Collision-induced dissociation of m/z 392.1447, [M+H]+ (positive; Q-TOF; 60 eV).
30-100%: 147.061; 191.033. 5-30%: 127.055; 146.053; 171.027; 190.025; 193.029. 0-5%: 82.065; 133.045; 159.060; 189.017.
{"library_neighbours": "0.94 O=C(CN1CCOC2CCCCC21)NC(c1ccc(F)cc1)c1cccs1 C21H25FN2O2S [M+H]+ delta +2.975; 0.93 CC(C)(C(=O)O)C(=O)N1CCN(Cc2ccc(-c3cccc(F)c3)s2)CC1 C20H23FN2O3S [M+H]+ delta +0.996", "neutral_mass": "391.1366", "formula": "C19H22FN3O3S", "fragments": "191.033 C11H8FS+; 189.017 C11H6FS+", "smiles": "NC(=O)COC1CCN(CC(=O)NC(c2ccc(F)cc2)c2cccs2)C1", "name": "2-[3-(carbamoylmethoxy)pyrrolidin-1-yl]-N-[(4-fluorophenyl)(thiophen-2-yl)methyl]acetamide"}
